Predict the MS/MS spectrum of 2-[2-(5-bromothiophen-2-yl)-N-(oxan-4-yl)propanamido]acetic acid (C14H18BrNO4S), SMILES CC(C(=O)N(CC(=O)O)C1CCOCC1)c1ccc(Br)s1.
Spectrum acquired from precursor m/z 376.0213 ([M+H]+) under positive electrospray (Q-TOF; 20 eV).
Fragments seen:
188.938(999), 160.098(549), 291.966(131), 376.024(65), 110.020(20).
CCS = 174.5
